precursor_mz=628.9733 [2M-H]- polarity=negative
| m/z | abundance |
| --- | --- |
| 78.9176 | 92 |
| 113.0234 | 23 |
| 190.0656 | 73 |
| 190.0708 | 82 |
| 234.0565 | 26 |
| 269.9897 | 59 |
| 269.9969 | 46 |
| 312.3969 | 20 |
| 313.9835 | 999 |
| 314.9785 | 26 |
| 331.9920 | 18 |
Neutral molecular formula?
C12H11BrFNO3
Parent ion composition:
C24H21Br2F2N2O6-
Which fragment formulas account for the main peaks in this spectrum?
313.9835 C12H10BrFNO3-; 78.9176 Br-
Informative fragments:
78.9176 = bromide
Top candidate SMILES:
O=C(NCc1ccc(Br)c(F)c1)C1CC1C(=O)O
Instrument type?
Bruker timsTOF Pro 2
Collision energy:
stepped 20/40/60 eV
CCS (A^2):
240.1
